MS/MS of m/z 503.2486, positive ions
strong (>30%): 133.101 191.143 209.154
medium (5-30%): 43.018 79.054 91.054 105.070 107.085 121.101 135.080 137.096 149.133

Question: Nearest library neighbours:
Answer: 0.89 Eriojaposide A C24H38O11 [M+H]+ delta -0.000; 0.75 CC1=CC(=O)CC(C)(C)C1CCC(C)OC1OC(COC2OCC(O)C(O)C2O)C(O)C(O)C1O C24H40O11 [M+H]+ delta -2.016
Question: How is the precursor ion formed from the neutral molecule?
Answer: [M+H]+
Question: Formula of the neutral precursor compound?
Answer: C24H38O11
Question: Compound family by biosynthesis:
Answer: Terpenoids; Apocarotenoids
Question: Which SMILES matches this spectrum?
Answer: CC1=CC(=O)CC(C)(C)C1C=CC(C)OC1OC(CO)C(O)C(O)C1OC1OCC(O)(CO)C1O
Question: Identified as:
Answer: Salvionoside B
Question: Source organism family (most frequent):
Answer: Fabaceae
Question: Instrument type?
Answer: Orbitrap ID-X, MSn scans merged into one pseudo-MS2
Question: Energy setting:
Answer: stepped or merged NCE 15/20/40/60
